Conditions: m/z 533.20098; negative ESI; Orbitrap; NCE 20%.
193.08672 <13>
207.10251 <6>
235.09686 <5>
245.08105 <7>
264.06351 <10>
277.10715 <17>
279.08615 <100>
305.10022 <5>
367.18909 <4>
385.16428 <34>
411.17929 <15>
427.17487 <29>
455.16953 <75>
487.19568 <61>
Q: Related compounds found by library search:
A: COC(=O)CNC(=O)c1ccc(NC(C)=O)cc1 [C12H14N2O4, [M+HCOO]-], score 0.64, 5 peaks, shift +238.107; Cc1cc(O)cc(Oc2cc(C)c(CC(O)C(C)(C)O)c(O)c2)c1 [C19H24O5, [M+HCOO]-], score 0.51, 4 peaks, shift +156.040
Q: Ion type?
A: [M+HCOO]-
Q: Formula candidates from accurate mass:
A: C12H32ClF3N10O3S (+1.6 ppm), C24H34F2O6S (-3.4 ppm), C26H32O9 (-3.8 ppm), C22H29ClN8O3 (-4.8 ppm); 141 CHNOPSFCl formulas within 5 ppm
Q: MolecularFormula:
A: C26H32O9
Q: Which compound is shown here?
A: Terretonin
Q: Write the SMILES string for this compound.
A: C=C1CC2(O)C3(C)CCC(=O)C(C)(C)C3=C(O)C(=O)C2(C)C2C(=O)OC(C)(C(=O)OC)C(=O)C12C
Q: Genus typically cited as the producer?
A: Aspergillus
